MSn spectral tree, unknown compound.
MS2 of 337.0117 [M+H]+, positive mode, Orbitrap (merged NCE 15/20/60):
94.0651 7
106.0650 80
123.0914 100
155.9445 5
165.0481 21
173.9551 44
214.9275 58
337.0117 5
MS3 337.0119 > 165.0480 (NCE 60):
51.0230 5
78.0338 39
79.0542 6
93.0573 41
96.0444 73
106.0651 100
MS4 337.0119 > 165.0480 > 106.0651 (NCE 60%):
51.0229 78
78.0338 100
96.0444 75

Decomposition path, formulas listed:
C13H14BrN4S+ -(C5H5BrN2)-> C8H9N2S+ -(CHNS)-> C7H8N+
{"formula": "C13H13BrN4S", "smiles": "SC(=NCCc1ccccn1)Nc1ccc(Br)cn1"}
